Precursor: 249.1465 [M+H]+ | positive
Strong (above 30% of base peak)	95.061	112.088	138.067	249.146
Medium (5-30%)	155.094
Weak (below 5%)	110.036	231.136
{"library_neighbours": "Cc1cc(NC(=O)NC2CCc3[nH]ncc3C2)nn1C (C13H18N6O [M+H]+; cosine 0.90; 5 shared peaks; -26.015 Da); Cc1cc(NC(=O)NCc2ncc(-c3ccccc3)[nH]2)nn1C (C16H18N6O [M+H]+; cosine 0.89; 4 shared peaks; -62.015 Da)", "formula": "C11H16N6O", "fragments": "138.067 C6H8N3O+; 112.088 C5H10N3+; 95.061 C5H7N2+", "smiles": "CCn1ccc(NC(=O)NCCc2cn[nH]c2)n1", "instrument": "Bruker timsTOF Pro 2", "collision_energy": "20 eV", "ccs": "156.9"}
